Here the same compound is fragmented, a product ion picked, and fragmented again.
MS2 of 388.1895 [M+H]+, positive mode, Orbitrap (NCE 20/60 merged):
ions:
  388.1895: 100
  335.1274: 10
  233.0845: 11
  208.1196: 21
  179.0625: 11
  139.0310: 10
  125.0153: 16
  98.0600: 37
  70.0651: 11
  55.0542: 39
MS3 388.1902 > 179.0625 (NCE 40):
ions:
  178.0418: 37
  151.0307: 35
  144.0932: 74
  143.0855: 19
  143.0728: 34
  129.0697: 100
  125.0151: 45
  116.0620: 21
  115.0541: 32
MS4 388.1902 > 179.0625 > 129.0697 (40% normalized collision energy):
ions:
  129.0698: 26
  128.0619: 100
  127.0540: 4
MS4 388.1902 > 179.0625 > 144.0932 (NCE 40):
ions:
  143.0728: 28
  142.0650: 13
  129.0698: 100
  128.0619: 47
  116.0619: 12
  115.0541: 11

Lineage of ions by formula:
C20H27ClN5O+ -(C9H15N5O)-> C11H12Cl+ -(CH3Cl)-> C10H9+
C20H27ClN5O+ -(C9H15N5O)-> C11H12Cl+ -(Cl)-> C11H12+
FORMULA: C20H26ClN5O
SMILES: Cn1c(C(=O)N2CCCC2)nnc1N1CCC(C)(c2cccc(Cl)c2)CC1
